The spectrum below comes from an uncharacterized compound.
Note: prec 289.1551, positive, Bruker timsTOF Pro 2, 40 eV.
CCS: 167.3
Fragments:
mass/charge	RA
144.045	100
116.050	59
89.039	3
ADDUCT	[M+H]+
NEUTRAL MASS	288.1474
PRECURSOR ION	C16H21N2O3+
FRAGMENTS	144.045 C9H6NO+; 116.050 C8H6N+
FORMULA	C16H20N2O3
GROUPS	ester, amide, methoxy, benzene ring, indole
SMILES	[nH]1ccc2cc(C(=O)NC(C(=O)OC)C(C)CC)ccc12
NAME	methyl 2-[(1H-indol-5-yl)formamido]-3-methylpentanoate
